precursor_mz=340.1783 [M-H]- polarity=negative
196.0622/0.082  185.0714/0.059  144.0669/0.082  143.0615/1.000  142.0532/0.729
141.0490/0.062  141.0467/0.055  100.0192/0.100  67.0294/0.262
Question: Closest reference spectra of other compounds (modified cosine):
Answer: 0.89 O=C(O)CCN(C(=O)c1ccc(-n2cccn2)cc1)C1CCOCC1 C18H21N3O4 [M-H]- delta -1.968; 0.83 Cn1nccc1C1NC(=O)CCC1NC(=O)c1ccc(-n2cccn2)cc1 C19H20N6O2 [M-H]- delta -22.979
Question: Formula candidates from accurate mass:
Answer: C18H23N5O2 (+1.2 ppm), C13H26F3N5S (-1.5 ppm), C17H27NO6 (+5.1 ppm), C12H28ClN5O4 (+7.6 ppm), C15H27N5O2S (-8.7 ppm); 32 CHNOPSFCl formulas within 10 ppm
Question: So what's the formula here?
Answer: C18H23N5O2
Question: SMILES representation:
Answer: CNC(=O)CN1CCC(NC(=O)c2ccc(-n3cccn3)cc2)CC1
Question: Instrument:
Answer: Bruker timsTOF Pro 2
Question: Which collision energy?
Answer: 60 eV
Question: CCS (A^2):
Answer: 196.1
